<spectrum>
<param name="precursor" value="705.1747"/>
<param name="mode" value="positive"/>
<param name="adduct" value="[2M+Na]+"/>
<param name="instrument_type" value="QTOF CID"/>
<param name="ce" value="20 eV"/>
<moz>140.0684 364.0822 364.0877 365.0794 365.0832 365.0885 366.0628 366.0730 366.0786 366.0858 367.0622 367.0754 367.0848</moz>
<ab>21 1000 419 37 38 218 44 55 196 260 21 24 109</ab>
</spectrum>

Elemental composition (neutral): C18H16ClN3O2
Note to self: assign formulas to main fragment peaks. 364.0822 C18H16ClN3NaO2+
Rings/DBs: 12
Give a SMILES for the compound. Cc1ccc(C)c(NC(=O)Cn2cnc3cc(Cl)ccc3c2=O)c1
Identified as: 2-(7-chloro-4-oxo-3,4-dihydroquinazolin-3-yl)-N-(2,5-dimethylphenyl)acetamide
